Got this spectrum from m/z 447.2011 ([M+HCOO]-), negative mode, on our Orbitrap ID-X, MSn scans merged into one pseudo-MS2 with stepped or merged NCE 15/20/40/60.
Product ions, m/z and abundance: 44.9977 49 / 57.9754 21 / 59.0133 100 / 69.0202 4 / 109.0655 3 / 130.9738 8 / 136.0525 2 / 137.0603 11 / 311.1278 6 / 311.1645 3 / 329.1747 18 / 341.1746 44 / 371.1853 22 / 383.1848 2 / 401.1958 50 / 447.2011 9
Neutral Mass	402.2042
Fragments	401.1958 C23H29O6-; 371.1853 C22H27O5-; 341.1746 C21H25O4-; 329.1747 C20H25O4-; 311.1278 C19H19O4-; 137.0603 C8H9O2-; 59.0133 C2H3O2-; 44.9977 CHO2-
Diagnostic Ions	59.0133 = acetate or sugar cross-ring ion
Formula	C23H30O6
Rdbe	9
Name	Cortisone acetate
Smiles	C(OC(C)=O)C(=O)C1(O)CCC2C3CCC4=CC(=O)CCC4(C)C3C(=O)CC21C
